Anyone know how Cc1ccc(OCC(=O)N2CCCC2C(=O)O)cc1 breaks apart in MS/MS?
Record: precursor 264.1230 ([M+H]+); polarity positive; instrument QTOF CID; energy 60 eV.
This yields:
strong (>30%): 91.0546
medium (5-30%): 77.0387
weak (<5%): 112.0761 70.0660 93.0699
